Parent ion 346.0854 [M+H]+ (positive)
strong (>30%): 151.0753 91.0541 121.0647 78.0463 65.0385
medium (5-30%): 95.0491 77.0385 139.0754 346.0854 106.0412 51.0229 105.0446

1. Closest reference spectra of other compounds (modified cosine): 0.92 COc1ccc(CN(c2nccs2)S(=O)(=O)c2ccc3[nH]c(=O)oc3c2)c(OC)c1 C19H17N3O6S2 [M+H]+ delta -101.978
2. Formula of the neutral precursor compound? C16H15N3O4S
3. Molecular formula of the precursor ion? C16H16N3O4S+
4. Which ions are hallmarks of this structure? 121.0647 = methoxybenzyl, 91.0541 = benzyl/tropylium, 77.0385 = phenyl
5. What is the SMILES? O=C(O)c1csc2c(NCc3ccc(OC)cc3OC)ncnc12
6. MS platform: Orbitrap ID-X, MSn scans merged into one pseudo-MS2
7. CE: NCE 20/30/40/60 merged
